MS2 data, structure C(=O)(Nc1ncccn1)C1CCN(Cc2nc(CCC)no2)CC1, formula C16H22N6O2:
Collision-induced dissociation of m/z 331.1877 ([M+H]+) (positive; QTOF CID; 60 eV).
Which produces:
Major, over 30%:
96.081 [C6H10N+]	124.077 [C7H10NO+]
Moderate, 5 to 30%:
79.030 [C4H3N2+]	81.058 [C5H7N+]	94.066 [C6H8N+]	108.056 [C5H6N3+]	148.051 [C7H6N3O+]	176.082 [C9H10N3O+]
Minor, up to 5%:
67.054 [C5H7+]	68.050 [C4H6N+]	79.054 [C6H7+]	80.050 [C5H6N+]	84.081 [C5H10N+]	95.075 [C6H9N+]	112.076 [C6H10NO+]	122.035 [C5H4N3O+]
CCS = 182.9
